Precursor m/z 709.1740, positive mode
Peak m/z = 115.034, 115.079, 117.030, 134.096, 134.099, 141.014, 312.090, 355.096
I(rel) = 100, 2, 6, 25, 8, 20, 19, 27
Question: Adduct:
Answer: [2M+H]+
Question: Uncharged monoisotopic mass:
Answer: 354.0820
Question: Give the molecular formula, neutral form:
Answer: C14H18N4O3S2
Question: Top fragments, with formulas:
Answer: 115.034 C4H7N2S+
Question: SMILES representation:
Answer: Cc1cnc(NC(=O)NCc2ccc(S(=O)(=O)N(C)C)cc2)s1
Question: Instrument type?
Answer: Bruker timsTOF Pro 2
Question: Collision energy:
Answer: 60 eV
Question: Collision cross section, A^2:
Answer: 241.2
